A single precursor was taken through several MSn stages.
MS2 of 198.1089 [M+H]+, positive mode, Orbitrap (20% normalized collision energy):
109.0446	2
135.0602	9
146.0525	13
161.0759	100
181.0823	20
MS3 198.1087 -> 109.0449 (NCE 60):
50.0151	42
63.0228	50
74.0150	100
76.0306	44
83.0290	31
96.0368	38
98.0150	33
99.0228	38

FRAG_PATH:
C11H14F2N+ -(C4H8FN)-> C7H6F+
Formula: C11H13F2N
Name: Mofegiline
Smiles: NCC(=CF)CCc1ccc(F)cc1
